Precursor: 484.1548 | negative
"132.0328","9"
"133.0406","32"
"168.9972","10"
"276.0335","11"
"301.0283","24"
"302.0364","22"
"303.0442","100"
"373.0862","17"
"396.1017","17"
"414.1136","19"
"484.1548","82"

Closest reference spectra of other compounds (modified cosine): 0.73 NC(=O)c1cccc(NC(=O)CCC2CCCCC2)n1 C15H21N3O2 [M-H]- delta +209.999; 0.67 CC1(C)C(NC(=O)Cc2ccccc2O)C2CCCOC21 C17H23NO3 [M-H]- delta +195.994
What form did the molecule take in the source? [M-H]-
Exact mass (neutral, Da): 485.1630
Elemental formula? C24H25ClFN5O3
Elemental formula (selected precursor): C24H24ClFN5O3-
Write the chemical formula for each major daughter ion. 414.1136 C20H18ClFN5O2-; 373.0862 C21H14ClN4O-
Which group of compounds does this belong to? Benzodiazines
SMILES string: CN(C)CC=CC(=O)Nc1cc2c(Nc3ccc(F)c(Cl)c3)ncnc2cc1OC1CCOC1
What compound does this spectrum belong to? Afatinib
Instrument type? Orbitrap ID-X, MSn scans merged into one pseudo-MS2
Energy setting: NCE 20/30/40/60 merged
